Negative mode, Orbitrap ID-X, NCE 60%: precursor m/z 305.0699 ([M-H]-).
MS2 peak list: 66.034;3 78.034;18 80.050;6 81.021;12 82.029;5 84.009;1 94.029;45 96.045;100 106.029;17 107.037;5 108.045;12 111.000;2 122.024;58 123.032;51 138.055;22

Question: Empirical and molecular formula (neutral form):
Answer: C15H15ClN2O3
Question: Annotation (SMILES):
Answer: c1cc(CNC(=O)c2cc(=O)c(OC)cn2C)ccc1Cl
